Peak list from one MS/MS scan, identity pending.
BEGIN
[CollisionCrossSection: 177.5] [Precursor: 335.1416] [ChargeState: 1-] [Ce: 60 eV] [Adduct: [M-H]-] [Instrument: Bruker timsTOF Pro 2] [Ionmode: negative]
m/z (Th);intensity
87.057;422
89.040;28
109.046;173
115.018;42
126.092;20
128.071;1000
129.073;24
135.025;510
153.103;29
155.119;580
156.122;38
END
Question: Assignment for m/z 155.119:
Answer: C8H15N2O-
Question: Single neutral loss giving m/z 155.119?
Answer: C9H5FO3
Question: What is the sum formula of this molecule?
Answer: C17H21FN2O4
Question: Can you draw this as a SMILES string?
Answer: CN(CC(=O)N1CCCC(C(=O)O)C1)C(=O)Cc1cccc(F)c1
